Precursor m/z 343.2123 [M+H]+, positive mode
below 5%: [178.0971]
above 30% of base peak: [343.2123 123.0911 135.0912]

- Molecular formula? C19H26N4O2
- SMILES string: CCCCOc1ccc(NC(=O)NCc2cnn3c2CCCC3)cc1
- Which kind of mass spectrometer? Orbitrap ID-X
- Collision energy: 20% (normalized)
